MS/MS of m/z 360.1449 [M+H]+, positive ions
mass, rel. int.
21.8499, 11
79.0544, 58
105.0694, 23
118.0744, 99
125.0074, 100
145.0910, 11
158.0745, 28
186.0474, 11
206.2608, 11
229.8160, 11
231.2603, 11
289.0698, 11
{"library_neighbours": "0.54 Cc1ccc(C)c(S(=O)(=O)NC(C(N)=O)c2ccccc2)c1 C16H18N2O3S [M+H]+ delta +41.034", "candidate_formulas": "C12H27ClFN5S2 (-1.2 ppm), C19H21NO6 (+2.0 ppm), C23H21NOS (+9.0 ppm); 69 CHNOPSFCl formulas within 10 ppm", "formula": "C19H21NO6", "fragments": "105.0694 C8H9+, 79.0544 C6H7+", "rdbe": "10", "smiles": "Cc1ccc(OCc2ccc(C(=O)N3CCOCC3C(=O)O)o2)c(C)c1", "instrument": "Bruker timsTOF Pro 2", "collision_energy": "60 eV", "ccs": "265.5"}
